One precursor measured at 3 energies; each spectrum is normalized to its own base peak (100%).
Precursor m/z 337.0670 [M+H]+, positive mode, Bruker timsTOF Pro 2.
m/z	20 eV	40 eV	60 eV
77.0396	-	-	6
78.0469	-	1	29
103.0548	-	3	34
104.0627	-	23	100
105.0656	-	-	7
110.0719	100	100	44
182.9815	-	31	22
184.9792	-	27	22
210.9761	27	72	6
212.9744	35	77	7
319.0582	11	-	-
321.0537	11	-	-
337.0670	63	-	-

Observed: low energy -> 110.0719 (C5H8N3+) base peak; high energy -> 104.0627 (C8H8+) base peak.
1. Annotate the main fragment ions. 319.0582 C14H16BrN4+, 210.9761 C9H8BrO+, 182.9815 C8H8Br+, 110.0719 C5H8N3+, 104.0627 C8H8+, 103.0548 C8H7+
2. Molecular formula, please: C14H17BrN4O
3. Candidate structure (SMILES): Cc1cc(C)c(Br)c(C(=O)NCCc2nncn2C)c1
